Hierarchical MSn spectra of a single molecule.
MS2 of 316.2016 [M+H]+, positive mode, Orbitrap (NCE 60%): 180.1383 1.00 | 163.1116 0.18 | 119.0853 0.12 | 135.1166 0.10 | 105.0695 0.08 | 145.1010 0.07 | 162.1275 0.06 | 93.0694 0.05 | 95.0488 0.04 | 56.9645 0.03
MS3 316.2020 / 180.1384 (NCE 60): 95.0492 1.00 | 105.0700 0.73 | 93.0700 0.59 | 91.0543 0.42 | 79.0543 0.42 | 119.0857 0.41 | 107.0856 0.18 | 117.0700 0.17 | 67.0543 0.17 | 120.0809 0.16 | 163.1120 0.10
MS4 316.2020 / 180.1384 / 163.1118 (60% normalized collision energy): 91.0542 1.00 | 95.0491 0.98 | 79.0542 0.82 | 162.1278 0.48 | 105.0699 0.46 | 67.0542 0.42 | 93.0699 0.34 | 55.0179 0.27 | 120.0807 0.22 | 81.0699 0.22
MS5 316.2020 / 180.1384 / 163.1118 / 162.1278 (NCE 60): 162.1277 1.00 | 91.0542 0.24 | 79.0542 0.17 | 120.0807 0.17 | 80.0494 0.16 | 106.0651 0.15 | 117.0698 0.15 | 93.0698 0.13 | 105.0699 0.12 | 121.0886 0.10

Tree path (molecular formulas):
C18H26N3O2+, minus C7H8N2O gives C11H18NO+, minus H3N gives C11H15O+
formula	C18H25N3O2
smiles	N#CC1CC2CC2N1C(=O)C(N)C12CC3CC(CC(O)(C3)C1)C2
name	Saxagliptin
